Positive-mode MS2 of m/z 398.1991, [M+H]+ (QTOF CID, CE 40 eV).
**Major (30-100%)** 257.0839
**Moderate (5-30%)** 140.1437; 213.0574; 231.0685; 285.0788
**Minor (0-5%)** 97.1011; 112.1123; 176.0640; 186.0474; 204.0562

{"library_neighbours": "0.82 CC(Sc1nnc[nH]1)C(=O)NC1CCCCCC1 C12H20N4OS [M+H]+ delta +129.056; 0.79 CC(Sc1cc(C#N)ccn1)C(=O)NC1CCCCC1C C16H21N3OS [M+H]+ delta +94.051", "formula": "C21H24FN5O2", "fragments": "285.0788 C14H10FN4O2+; 257.0839 C13H10FN4O+; 231.0685 C11H8FN4O+; 213.0574 C11H6FN4+; 140.1437 C9H18N+", "rdbe": "12", "groups": "amide; benzene ring; pyrazole; pyrimidine; aryl fluoride", "smiles": "CC(C(=O)NC1CCCCCC1)n1cnc2c(cnn2-c2ccc(F)cc2)c1=O"}
